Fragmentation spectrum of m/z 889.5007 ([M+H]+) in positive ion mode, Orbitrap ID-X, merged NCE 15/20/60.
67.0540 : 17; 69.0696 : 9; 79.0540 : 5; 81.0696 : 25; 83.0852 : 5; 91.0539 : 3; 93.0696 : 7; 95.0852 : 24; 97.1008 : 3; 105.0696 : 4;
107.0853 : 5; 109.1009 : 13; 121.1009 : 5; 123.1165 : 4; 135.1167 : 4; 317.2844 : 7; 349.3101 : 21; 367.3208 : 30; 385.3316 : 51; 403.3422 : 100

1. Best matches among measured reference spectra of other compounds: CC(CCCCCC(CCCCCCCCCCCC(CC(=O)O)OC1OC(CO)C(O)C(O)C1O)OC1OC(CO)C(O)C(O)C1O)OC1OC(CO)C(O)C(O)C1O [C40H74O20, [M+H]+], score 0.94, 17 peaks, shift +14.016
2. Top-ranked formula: C41H76O20
3. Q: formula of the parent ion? C41H77O20+
4. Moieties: ester, alcohol, methoxy, glycoside, long alkyl chain
5. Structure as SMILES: COC(=O)CC(CCCCCCCCCCCC(CCCCCC(C)OC1OC(CO)C(O)C(O)C1O)OC1OC(CO)C(O)C(O)C1O)OC1OC(CO)C(O)C(O)C1O
